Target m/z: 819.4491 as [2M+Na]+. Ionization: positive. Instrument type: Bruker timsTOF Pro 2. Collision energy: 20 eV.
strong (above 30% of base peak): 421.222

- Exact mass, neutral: 398.2318
- Neutral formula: C22H30N4O3
- Assign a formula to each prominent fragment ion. 421.222 C22H30N4NaO3+
